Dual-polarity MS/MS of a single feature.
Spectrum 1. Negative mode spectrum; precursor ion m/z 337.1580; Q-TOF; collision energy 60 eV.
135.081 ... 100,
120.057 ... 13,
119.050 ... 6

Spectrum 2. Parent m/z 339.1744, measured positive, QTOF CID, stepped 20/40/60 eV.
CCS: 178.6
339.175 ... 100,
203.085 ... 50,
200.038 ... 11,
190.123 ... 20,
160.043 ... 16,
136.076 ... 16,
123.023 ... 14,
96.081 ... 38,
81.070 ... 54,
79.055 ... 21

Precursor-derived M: 338.1653 from 337.1580 as [M-H]-; 338.1671 from 339.1744 as [M+H]+.
So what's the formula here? C17H26N2O3S
Fragmentation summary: from the [M+H]+ precursor, 160.043 C6H10NO2S+; 136.076 C8H10NO+; 96.081 C6H10N+; 81.070 C6H9+; 79.055 C6H7+
Compound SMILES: CC(C)c1ccc(OCCNS(=O)(=O)N2CC3CCC2C3)cc1
